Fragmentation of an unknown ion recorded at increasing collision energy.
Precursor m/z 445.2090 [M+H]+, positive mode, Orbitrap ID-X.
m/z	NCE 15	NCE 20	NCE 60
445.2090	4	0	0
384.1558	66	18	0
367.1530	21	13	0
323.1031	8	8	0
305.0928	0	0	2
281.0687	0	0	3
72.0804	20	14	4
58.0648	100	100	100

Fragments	384.1558 C20H22N3O5+, 72.0804 C4H10N+, 58.0648 C3H8N+
Formula	C22H28N4O6
Smiles	C[N+](C)([O-])CCNc1ccc(NCC[N+](C)(C)[O-])c2c1C(=O)c1c(O)ccc(O)c1C2=O
Name	Banoxantrone
